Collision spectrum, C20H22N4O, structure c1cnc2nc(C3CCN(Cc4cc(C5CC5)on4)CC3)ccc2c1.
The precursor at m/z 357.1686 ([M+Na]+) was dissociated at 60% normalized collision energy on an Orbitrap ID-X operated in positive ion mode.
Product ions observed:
Tall [> 30 %] | 96.0804,169.0757,183.0915,195.0912
Medium [5–30 %] | 131.0602,171.0919,197.1069,226.1339
